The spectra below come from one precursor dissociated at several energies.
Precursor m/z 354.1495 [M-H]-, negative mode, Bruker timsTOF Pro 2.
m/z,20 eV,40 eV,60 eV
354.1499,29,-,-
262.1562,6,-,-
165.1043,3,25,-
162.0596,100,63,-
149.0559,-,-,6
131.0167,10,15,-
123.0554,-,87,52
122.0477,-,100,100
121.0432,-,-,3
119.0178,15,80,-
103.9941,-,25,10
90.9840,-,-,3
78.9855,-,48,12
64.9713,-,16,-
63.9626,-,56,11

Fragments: 165.1043 C9H13N2O-, 162.0596 C6H12NO2S-, 131.0167 C5H7O2S-, 123.0554 C6H7N2O-, 119.0178 C4H7O2S-, 78.9855 CH3O2S-, 64.9713 HO2S-, 63.9626 O2S-
Formula: C16H25N3O4S
Smiles: c1(C)cnc(OC(C)C)c(NC(=O)CC2CS(=O)(=O)CCN2C)c1
